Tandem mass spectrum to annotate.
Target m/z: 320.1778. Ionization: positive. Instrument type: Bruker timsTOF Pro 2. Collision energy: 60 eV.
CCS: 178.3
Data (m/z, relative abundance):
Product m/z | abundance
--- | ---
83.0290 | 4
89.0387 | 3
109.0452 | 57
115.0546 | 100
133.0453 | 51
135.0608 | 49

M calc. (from [M+H]+): 320.1778 - 1.0073 = 319.1705 Da
My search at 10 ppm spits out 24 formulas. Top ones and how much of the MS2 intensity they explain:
C8H24F2N7O2P +2.5 ppm, 76%
C17H22FN3O2 +2.9 ppm, 100%
C17H25N3OS -4.1 ppm, 100%
C12H25N5O3S +8.5 ppm, 61%
C22H22FN -9.7 ppm, 100%
C22H22FN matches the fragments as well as C17H22FN3O2; still, the formula is C17H22FN3O2 (+2.9 ppm, RDBE 8).
Proposed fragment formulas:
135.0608 C9H8F+, loss of C8H15N3O2
133.0453 C9H6F+, loss of C8H17N3O2
115.0546 C9H7+, loss of C8H16FN3O2
109.0452 C7H6F+, loss of C10H17N3O2; fluorobenzyl
Answer: 2-{4-[1-(4-fluorophenyl)cyclopropanecarbonyl]piperazin-1-yl}-N-methylacetamide; C17H22FN3O2; CNC(=O)CN1CCN(C(=O)C2(c3ccc(F)cc3)CC2)CC1
